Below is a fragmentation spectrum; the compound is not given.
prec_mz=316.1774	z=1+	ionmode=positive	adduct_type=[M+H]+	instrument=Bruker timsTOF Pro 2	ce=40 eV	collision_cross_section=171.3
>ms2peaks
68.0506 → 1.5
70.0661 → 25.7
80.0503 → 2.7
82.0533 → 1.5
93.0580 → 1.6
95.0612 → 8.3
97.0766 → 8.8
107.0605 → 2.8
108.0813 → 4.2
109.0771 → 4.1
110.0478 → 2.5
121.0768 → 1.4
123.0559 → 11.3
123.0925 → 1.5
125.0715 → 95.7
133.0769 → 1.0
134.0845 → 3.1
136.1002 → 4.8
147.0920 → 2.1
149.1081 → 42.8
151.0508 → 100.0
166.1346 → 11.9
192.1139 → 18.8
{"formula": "C16H21N5O2", "name": "2-(3,5-dimethyl-1H-pyrazol-4-yl)-N-(1-methyl-2-oxo-1,2-dihydropyridin-3-yl)pyrrolidine-1-carboxamide", "smiles": "Cc1n[nH]c(C)c1C1CCCN1C(=O)Nc1cccn(C)c1=O"}
